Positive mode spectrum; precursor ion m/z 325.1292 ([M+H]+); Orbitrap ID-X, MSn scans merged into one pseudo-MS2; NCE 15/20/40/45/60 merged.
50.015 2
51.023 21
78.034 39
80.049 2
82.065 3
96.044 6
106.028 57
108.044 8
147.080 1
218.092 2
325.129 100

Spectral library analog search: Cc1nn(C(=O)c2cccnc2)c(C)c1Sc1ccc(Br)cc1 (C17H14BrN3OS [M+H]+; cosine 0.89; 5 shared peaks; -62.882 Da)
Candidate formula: C17H16N4O3
What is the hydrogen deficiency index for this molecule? 12
Identify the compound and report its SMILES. O=C(c1cccnc1)N1CCC(c2nnc(-c3ccco3)o2)CC1
